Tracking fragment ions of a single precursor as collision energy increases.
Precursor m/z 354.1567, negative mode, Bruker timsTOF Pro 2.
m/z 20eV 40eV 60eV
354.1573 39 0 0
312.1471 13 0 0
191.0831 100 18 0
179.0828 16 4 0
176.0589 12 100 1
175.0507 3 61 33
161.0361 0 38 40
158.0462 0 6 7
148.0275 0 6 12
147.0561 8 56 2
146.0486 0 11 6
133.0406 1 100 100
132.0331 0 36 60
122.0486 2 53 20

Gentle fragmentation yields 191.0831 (C10H11N2O2-) as the main ion, while stronger fragmentation makes 133.0406 (C7H5N2O-) the main ion.
What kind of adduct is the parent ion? [M-H]-. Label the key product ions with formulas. 312.1471 C16H18N5O2-, 191.0831 C10H11N2O2-, 179.0828 C9H11N2O2-, 175.0507 C9H7N2O2-, 161.0361 C8H5N2O2-, 147.0561 C8H7N2O-, 133.0406 C7H5N2O-. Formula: C18H21N5O3. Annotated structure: COc1ccc(NC(C)=O)c(NCc2cc(-c3cnn(C)c3C)no2)c1.
